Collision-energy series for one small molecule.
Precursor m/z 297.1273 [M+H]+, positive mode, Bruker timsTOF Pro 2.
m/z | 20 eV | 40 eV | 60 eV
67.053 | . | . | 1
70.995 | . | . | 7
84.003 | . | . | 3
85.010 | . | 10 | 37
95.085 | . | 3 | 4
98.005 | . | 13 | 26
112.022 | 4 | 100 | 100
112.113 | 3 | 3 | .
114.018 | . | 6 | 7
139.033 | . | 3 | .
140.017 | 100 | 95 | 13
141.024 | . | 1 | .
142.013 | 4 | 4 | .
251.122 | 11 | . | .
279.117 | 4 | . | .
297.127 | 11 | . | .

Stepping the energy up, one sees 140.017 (C6H6NOS+) lose its lead to 112.022 (C5H6NS+).
{"fragments": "251.122 C13H19N2OS+; 140.017 C6H6NOS+; 112.022 C5H6NS+; 98.005 C4H4NS+", "formula": "C14H20N2O3S", "smiles": "CC1CCC(NC(=O)CCc2cscn2)(C(=O)O)CC1"}
